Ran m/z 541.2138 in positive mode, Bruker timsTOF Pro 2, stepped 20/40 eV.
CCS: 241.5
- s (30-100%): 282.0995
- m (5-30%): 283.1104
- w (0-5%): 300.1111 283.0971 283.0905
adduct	[2M+Na]+
neutral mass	259.1121
formula	C14H14FN3O
